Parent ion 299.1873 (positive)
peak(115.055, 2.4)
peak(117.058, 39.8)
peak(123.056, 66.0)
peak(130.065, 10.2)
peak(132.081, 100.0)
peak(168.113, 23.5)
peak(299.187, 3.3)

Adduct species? [M+H]+
Formula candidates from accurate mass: C17H22N4O (+2.2 ppm), C13H27FO6 (+2.9 ppm), C17H30S2 (+3.8 ppm), C10H19FN10 (+7.4 ppm), C11H27ClN4O3 (+9.6 ppm); 17 CHNOPSFCl formulas within 10 ppm
Elemental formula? C17H22N4O
Candidate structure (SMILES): CCN(C(=O)c1nn(C)cc1C)C1CCCc2cccnc21
MS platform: Bruker timsTOF Pro 2
Which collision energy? stepped 20/40/60 eV
Collision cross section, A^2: 170.6
